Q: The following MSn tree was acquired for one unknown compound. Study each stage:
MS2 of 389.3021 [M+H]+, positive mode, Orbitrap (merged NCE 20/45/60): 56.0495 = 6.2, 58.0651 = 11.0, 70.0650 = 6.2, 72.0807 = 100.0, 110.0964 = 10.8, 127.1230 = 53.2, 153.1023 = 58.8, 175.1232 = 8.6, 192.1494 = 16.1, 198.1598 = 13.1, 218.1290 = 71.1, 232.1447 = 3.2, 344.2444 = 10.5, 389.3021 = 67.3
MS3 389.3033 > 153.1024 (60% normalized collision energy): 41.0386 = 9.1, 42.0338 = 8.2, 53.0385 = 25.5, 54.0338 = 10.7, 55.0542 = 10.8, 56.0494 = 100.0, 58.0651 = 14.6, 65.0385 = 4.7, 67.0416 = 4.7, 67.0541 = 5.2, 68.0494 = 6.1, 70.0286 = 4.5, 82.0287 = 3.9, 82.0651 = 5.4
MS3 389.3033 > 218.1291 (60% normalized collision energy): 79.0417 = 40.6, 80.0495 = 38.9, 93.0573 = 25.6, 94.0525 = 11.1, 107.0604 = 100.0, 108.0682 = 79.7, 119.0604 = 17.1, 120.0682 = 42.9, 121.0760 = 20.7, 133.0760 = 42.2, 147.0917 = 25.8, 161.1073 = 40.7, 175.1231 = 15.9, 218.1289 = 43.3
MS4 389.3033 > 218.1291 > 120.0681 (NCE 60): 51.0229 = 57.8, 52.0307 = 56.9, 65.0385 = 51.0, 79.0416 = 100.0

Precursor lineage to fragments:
C21H37N6O+ -(C13H24N4)-> C8H13N2O+
C21H37N6O+ -(C9H21N3)-> C12H16N3O+ -(C5H8NO)-> C7H8N2+
Which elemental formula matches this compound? C21H36N6O
Identify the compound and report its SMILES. CN(C)CCN1CCC(NC(=O)NCC2CCN(c3ccncc3)CC2)CC1
